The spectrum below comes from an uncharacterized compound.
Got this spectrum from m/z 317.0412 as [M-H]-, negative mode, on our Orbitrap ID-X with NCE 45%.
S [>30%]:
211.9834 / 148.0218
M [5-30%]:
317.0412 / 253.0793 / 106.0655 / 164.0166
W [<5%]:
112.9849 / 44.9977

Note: [M-H]- assumed; M = 317.0412 + 1.0073 = 318.0485 Da.
Mass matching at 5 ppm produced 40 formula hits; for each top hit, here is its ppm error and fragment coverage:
C9H10F4N2O6 +3.1 ppm, 93%
C15H14N2O2S2 -3.8 ppm, 98%
C7H16ClFN6OS2 -4.7 ppm, 89%
With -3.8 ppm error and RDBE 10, C15H14N2O2S2 fits the fragments better than the alternatives.
Fragment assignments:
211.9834 C8H6NO2S2-, loss of C7H7N
148.0218 C8H6NS-, loss of C7H7NO2S
106.0655 C7H8N-, loss of C8H5NO2S2
Substructures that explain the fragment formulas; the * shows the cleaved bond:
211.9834 *S(=O)(=O)c1ccc2nc(C)sc2c1
148.0218 *c1ccc2nc(C)sc2c1
106.0655 *Nc1ccccc1C
It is 2-Methyl-N-(2-methylphenyl)-1,3-benzothiazole-6-sulfonamide, C15H14N2O2S2; SMILES string c1c(S(=O)(=O)Nc2ccccc2C)ccc2nc(C)sc12.
